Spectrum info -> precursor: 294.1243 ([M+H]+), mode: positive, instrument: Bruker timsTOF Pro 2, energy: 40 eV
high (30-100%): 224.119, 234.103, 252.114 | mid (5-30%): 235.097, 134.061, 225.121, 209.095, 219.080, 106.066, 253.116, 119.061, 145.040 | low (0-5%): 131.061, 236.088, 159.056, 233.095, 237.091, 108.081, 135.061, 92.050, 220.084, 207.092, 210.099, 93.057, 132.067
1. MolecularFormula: C17H15N3O2
2. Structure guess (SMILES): CC(=O)Nc1c(C)cccc1-c1nc2ccccc2nc1O
3. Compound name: N-[2-(3-hydroxyquinoxalin-2-yl)-6-methylphenyl]acetamide
